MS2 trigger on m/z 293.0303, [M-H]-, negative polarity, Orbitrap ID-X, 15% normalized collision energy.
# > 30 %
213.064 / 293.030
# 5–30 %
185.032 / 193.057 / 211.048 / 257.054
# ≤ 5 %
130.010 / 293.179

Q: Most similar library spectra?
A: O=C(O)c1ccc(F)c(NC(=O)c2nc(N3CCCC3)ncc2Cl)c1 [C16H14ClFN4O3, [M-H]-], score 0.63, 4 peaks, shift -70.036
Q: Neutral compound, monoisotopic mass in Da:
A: 294.0383
Q: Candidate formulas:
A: C11H10ClF3N2O2 (-2.4 ppm), C14H14O3S2 (-2.9 ppm), C8H13F3O6S (-3.1 ppm), C12H5F3N4O2 (+3.8 ppm); 30 CHNOPSFCl formulas within 5 ppm
Q: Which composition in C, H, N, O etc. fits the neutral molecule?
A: C11H10ClF3N2O2
Q: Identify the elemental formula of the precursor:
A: C11H9ClF3N2O2-
Q: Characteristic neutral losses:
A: ClH (hydrogen chloride) to 257.054
Q: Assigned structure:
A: O=C(O)C1CCCN1c1ncc(C(F)(F)F)cc1Cl
Q: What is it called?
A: 1-[3-chloro-5-(trifluoromethyl)pyridin-2-yl]-pyrrolidine-2-carboxylic acid
